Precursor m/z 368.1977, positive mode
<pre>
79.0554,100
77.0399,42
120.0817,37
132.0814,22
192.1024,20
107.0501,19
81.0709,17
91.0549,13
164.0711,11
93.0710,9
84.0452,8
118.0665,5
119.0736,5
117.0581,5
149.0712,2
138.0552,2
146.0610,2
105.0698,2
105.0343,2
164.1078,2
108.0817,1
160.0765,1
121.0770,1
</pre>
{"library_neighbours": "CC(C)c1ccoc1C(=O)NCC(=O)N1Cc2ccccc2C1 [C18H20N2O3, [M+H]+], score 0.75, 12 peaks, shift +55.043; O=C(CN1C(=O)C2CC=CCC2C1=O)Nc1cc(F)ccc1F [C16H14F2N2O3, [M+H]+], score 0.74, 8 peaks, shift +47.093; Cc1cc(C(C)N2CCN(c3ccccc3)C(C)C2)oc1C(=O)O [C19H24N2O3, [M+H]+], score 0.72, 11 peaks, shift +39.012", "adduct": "[M+H]+", "formula": "C21H25N3O3", "precursor_ion": "C21H26N3O3+", "diagnostic_ions": "91.0549 = benzyl/tropylium, 77.0399 = phenyl", "groups": "amide, benzene ring", "smiles": "O=C(NCC(=O)N1CCc2ccccc21)C1CC=CCC1C(=O)NC1CC1", "instrument": "Bruker timsTOF Pro 2", "collision_energy": "60 eV", "ccs": "197.0"}
